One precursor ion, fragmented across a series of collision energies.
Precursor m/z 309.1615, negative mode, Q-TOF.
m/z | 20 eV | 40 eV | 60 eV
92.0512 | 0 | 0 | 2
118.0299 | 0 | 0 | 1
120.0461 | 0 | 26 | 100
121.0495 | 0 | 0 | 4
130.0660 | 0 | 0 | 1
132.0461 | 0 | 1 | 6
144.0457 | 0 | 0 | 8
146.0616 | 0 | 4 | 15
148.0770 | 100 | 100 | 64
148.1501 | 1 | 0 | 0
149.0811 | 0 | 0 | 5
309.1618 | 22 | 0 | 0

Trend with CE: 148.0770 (C9H10NO-) dominant early, 120.0461 (C7H6NO-) dominant late.
- Fragmented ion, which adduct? [M-H]-
- Annotated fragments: 148.0770 C9H10NO-, 146.0616 C9H8NO-, 120.0461 C7H6NO-
- Chemical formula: C19H22N2O2
- Annotated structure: Cc1cccc(C)c1NCC(=O)N1CCCc2cccc(O)c21
